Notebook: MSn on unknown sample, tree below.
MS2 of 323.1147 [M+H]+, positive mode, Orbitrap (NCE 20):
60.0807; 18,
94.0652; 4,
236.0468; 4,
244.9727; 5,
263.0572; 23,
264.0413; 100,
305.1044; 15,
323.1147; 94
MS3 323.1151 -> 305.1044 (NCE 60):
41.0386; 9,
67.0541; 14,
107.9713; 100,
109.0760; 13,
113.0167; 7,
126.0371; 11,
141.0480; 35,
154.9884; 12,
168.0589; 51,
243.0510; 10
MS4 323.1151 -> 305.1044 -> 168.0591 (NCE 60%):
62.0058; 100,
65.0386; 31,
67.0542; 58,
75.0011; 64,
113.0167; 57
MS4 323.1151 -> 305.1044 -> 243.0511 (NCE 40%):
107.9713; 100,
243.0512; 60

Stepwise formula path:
C12H18F3N4OS+ -(H2O)-> C12H16F3N4S+ -(C5H6F3N)-> C7H10N3S+
C12H18F3N4OS+ -(H2O)-> C12H16F3N4S+ -(C3H7F)-> C9H9F2N4S+
- Empirical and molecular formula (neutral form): C12H17F3N4OS
- Annotated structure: n1sc(N2CCCC(C(=O)NCCC)C2)nc1C(F)(F)F
